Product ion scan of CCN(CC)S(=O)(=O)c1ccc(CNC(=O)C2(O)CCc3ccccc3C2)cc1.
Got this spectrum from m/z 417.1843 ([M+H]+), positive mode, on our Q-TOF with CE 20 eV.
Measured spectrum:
131.0863 100 C10H11+
136.0432 15 C4H10NO2S+
162.1284 58 C11H16N+
219.1179 15
226.0905 58 C11H16NO2S+
269.0965 68
356.1685 8
399.1745 26 C22H27N2O3S+
417.1851 73 C22H29N2O4S+
